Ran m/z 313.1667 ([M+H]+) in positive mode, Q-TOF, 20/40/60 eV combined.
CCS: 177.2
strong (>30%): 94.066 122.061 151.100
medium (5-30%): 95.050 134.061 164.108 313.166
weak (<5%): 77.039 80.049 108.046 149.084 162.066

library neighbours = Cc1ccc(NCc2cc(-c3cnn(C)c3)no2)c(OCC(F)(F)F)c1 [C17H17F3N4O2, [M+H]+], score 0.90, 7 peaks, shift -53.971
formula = C17H20N4O2
fragments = 164.108 C10H14NO+, 122.061 C7H8NO+, 94.066 C6H8N+
diagnostic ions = 77.039 = phenyl
smiles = CCOc1ccccc1N(C)Cc1cc(-c2cnn(C)c2)no1
